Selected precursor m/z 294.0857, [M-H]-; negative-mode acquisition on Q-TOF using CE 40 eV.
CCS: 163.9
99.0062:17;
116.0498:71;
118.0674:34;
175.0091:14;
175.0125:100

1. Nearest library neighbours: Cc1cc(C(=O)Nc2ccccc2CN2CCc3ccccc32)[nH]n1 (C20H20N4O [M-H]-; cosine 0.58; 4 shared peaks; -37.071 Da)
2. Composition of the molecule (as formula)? C14H12F3N3O
3. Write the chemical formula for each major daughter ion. 175.0125 C6H2F3N2O-; 116.0498 C8H6N-
4. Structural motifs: amide; benzene ring; pyrazole; trifluoromethyl
5. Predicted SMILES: O=C(Cn1ccc(C(F)(F)F)n1)N1CCc2ccccc21
